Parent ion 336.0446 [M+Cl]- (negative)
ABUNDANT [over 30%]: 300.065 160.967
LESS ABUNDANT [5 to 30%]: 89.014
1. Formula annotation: C13H17Cl2N3O
2. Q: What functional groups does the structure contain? urea; pyridine; aryl chloride
3. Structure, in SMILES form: O=C(Nc1cc(Cl)nc(Cl)c1)NC1CCCCCC1
4. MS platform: Orbitrap ID-X
5. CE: merged NCE 15/20/60
